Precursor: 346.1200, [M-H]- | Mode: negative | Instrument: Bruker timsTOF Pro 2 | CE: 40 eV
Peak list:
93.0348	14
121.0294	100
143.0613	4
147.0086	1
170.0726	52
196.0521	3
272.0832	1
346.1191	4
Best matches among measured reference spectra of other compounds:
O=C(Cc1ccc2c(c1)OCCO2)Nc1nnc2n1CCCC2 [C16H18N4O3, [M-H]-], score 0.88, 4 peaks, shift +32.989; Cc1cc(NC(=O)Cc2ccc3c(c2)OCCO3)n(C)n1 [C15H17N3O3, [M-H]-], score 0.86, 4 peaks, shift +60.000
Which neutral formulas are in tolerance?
C20H17N3O3 (+0.8 ppm), C11H23ClFN3O6 (+3.8 ppm), C11H24F2N3O3PS (+8.3 ppm), C10H20F3N5O3S (+9.7 ppm); 76 CHNOPSFCl formulas within 10 ppm
Which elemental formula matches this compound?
C20H17N3O3
Can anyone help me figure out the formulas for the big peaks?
196.0521 C11H6N3O-, 170.0726 C10H8N3-, 121.0294 C7H5O2-, 93.0348 C6H5O-
SMILES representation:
O=C(Cc1ccc2c(c1)OCCO2)Nc1cnc(-c2ccccc2)nc1
